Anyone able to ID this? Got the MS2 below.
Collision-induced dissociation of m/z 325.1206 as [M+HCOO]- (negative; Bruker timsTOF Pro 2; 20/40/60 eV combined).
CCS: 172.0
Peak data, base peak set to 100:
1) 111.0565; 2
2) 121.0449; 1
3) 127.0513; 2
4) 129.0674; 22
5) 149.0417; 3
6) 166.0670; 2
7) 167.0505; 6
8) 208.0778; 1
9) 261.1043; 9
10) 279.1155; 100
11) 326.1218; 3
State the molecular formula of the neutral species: C14H17FN2O3. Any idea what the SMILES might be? NC(=O)C1CC(O)CN1C(=O)CCc1ccc(F)cc1.
